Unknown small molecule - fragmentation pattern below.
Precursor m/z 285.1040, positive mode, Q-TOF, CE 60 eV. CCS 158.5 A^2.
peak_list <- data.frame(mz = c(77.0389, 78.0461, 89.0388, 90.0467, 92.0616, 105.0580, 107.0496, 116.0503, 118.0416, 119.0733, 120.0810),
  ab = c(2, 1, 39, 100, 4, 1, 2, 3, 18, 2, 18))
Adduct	[M+H]+
Neutral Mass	284.0961
Precursor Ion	C16H14FN2O2+
Fragments	120.0810 C8H10N+, 118.0416 C8H6O+, 92.0616 C7H8+, 90.0467 C7H6+, 89.0388 C7H5+
Diagnostic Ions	77.0389 = phenyl
Formula	C16H13FN2O2
Rdbe	11
Groups	amide, nitrile, benzene ring, aryl fluoride
Smiles	CNC(=O)c1ccc(COc2cccc(F)c2C#N)cc1
